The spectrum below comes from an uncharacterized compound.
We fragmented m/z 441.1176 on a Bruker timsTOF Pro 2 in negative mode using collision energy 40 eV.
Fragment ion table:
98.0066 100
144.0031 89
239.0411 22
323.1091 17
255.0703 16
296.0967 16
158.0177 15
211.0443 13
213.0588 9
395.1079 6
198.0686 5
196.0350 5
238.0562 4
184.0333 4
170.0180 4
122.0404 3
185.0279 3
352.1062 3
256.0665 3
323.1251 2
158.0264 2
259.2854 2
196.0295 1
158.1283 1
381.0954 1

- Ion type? [M+HCOO]-
- What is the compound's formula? C18H22ClFN4OS
- Any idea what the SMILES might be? Cc1cnc(C(C)(C)NC(=O)NC2CCN(c3ccc(Cl)c(F)c3)C2)s1
